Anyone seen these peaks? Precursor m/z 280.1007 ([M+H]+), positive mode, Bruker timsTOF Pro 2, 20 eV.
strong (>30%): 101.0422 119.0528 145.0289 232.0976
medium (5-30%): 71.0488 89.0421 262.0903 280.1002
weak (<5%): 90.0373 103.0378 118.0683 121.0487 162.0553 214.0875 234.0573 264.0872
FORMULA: C14H17NO3S
SMILES: CSCC(CCO)NC(=O)c1coc2ccccc12
